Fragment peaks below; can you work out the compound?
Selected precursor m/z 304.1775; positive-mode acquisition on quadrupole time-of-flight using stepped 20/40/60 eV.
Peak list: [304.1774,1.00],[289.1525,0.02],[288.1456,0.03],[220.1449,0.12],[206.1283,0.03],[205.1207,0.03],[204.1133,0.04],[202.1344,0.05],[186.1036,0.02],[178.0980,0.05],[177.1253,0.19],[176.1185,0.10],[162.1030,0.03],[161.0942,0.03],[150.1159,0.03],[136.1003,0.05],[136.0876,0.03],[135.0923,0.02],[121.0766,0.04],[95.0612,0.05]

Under [M+H]+, neutral M equals 304.1775 - 1.0073 = 303.1702 Da.
The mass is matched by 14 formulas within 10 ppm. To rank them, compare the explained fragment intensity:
C15H21N5O2 +2.3 ppm, 100%
C10H19F2N9 -9.6 ppm, 91%
C10H22ClN9 +5.1 ppm, 71%
Result: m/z 288.1456 explained (C14H18N5O2+, C15H21N5O2); not explained (C10H19F2N9).
The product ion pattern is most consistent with C15H21N5O2 (mass error +2.3 ppm, RDBE 8).
Interpreting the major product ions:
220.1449 C12H18N3O+, loss of C3H4N2O
202.1344 C12H16N3+, loss of C3H6N2O2
178.0980 C9H12N3O+, loss of C6H10N2O
176.1185 C10H14N3+, loss of C5H8N2O2
136.1003 C8H12N2+, loss of C7H10N3O2
Rough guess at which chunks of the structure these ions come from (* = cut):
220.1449 *C1CC(O)CN1c1ccnc(C(C)(C)C)n1
202.1344 *C1CC(*)N(c2ccnc(C(C)(C)C)n2)C1
136.1003 *c1ccnc(C(C)(C)C)n1
The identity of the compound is c1(C)noc(C2CC(O)CN2c2ccnc(C(C)(C)C)n2)n1, formula C15H21N5O2.
